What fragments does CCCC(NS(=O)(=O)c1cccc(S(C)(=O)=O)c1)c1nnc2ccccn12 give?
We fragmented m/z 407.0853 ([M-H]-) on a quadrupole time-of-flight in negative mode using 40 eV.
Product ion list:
78.9856: 40 CH3O2S-,
91.0305: 99,
118.0415: 1000 C6H4N3-,
155.0171: 138 C7H7O2S-,
167.0166: 21,
182.0407: 89,
196.0068: 23,
197.0646: 307 C10H13O2S-,
209.0518: 31 C8H9N4OS-,
218.9793: 228 C7H7O4S2-,
224.0763: 43,
229.9580: 23,
244.9823: 26,
288.0382: 505 C11H14NO4S2-,
407.0840: 29 C17H19N4O4S2-
CCS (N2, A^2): 186.6
